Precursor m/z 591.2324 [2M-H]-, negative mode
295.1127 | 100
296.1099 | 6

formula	C14H20N2O3S
instrument	Bruker timsTOF Pro 2
collision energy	20 eV
ccs	240.5
